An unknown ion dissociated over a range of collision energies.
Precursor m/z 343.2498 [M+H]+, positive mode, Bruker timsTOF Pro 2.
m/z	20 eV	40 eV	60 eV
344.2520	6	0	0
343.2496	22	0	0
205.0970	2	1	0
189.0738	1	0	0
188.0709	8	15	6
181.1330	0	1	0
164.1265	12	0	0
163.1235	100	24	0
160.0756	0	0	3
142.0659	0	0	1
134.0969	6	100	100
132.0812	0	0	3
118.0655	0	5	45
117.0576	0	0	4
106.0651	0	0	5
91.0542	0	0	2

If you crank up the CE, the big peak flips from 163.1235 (C10H15N2+) to 134.0969 (C9H12N+).
Which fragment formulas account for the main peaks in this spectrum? 163.1235 C10H15N2+, 134.0969 C9H12N+, 118.0655 C8H8N+. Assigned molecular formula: C20H30N4O. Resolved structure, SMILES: CCc1cccnc1C(C)NCC1CCCOC1c1cnn(CC)c1.
